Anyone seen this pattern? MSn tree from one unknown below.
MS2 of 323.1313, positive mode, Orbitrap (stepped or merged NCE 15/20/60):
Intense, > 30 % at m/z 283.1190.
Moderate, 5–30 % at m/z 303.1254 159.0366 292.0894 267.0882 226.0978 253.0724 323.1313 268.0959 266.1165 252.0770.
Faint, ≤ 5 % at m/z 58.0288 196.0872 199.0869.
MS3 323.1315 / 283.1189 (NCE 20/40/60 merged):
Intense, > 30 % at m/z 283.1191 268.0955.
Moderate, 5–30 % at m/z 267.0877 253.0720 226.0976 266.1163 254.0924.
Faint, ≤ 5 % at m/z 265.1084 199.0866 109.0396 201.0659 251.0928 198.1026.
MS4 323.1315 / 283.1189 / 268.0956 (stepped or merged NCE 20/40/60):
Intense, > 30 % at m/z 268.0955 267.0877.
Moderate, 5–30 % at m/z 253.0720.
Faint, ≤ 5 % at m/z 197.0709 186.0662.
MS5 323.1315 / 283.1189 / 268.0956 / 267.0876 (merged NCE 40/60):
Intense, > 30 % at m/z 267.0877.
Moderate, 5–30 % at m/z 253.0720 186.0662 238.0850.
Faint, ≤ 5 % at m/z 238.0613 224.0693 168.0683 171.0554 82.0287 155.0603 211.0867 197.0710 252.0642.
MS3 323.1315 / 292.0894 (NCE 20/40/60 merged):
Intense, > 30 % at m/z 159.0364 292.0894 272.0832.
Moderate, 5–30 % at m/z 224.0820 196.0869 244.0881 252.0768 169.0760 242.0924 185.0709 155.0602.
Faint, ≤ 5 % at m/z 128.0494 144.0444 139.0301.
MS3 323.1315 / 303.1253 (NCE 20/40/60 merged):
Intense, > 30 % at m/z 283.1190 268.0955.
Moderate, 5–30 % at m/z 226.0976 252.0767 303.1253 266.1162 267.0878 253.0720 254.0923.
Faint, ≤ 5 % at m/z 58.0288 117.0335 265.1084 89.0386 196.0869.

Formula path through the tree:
C15H17F2N4O2+, minus F2H2 gives C15H15N4O2+, minus CH3 gives C14H12N4O2+, minus H gives C14H11N4O2+
C15H17F2N4O2+, minus CH5N gives C14H12F2N3O2+
C15H17F2N4O2+, minus FH gives C15H16FN4O2+
{"adduct": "[M+H]+", "formula": "C15H16F2N4O2", "smiles": "N(C)C(=O)c1ccc(C)c(NC(=O)c2cn(C)nc2C(F)F)c1"}
